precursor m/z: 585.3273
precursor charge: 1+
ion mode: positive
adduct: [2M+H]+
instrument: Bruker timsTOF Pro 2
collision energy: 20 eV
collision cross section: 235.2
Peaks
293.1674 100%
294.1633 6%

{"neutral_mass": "292.1587", "formula": "C16H21FN2O2", "precursor_ion": "C32H43F2N4O4+", "rdbe": "7"}
